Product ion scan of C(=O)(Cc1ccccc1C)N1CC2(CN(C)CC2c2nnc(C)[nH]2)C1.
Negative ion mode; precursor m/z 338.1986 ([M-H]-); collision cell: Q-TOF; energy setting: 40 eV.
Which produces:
strong (>30%): 206.1416 [C10H16N5-] 177.1143 [C9H13N4-] 105.0715 [C8H9-]
medium (5-30%): 136.0878 [C7H10N3-]
weak (<5%): 163.0975 [C8H11N4-]
Ion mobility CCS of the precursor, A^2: 187.3
